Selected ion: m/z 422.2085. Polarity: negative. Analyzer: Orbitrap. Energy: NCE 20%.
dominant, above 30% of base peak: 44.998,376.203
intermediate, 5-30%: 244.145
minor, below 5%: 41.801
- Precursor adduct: [M+HCOO]-
- Mass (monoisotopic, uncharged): 377.2103
- Elemental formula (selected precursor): C24H28N3O4-
- Give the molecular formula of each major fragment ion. 376.203 C23H26N3O2-, 244.145 C14H18N3O-
- m/z 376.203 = C23H26N3O2-
- Precursor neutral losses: CH2O2 (formic acid from the adduct) to 376.203
- Formula: C23H27N3O2
- Index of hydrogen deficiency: 12
- Structural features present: amide, benzene ring, pyridine, piperidine
- Give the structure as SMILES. O=C(NC1CC1c1cccnc1)C1CCN(C(=O)CCc2ccccc2)CC1
